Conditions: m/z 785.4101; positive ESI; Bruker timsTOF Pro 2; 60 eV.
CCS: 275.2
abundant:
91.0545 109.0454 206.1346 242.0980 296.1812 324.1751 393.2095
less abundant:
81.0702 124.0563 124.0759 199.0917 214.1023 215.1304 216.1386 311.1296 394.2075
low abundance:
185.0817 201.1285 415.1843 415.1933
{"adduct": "[2M+H]+", "formula": "C23H25FN4O", "fragments": "296.1812 C20H23FN+, 242.0980 C15H13FNO+, 91.0545 C7H7+", "diagnostic_ions": "109.0454 = fluorobenzyl; 91.0545 = benzyl/tropylium", "rdbe": "13", "smiles": "O=C(c1ccc(Cn2cncn2)cc1)N(Cc1ccc(F)cc1)C1CCCCC1"}
